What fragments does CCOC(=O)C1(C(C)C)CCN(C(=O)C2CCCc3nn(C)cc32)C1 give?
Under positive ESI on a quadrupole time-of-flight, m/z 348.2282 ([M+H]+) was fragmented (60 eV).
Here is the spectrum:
"m/z","rel_int"
"135.0923","999"
"121.0759","65"
"120.0687","80"
"108.0812","91"
"95.0606","54"
"94.0654","215"
"93.0577","53"
"77.0385","81"
Ion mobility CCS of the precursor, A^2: 189.2
